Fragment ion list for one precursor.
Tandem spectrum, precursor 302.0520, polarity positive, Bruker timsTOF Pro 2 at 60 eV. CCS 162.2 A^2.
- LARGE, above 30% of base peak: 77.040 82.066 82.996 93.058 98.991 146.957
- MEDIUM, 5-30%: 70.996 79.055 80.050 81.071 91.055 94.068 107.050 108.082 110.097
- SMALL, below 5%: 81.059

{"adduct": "[M+H]+", "formula": "C12H15NO4S2", "groups": "carboxylic acid; sulfonamide; piperidine; thiophene", "smiles": "O=S(=O)(c1cccs1)N1CCC2(CC1)CC2C(=O)O", "name": "6-(thiophene-2-sulfonyl)-6-azaspiro[2.5]octane-1-carboxylic acid"}
